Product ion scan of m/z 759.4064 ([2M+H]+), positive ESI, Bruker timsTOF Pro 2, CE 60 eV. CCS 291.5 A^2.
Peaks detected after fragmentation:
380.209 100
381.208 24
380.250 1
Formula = C21H25N5O2
Fragments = 380.209 C21H26N5O2+
Rdbe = 12
